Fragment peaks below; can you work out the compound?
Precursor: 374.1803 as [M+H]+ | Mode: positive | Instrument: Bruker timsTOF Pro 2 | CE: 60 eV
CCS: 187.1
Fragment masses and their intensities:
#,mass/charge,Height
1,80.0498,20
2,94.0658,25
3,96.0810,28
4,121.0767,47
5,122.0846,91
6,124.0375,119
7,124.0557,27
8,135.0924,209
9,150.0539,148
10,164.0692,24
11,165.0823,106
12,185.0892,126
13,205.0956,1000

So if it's [M+H]+, the molecule itself is 374.1803 - 1.0073 = 373.1730 Da.
formula_candidates=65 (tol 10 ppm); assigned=C16H22F3N5O2; error=+1.2 ppm; rdbe=7
Main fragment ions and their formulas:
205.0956 C9H12F3N2+, loss of C7H11N3O2
165.0823 C9H10FN2+, loss of C7H13F2N3O2
Q: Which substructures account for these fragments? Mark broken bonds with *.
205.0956 *C(C)c1c(C)nn(CC(F)(F)F)c1C
Conclusion: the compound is Cc1nc(C(C)(C)NC(=O)C(C)c2c(C)nn(CC(F)(F)F)c2C)no1, formula C16H22F3N5O2.
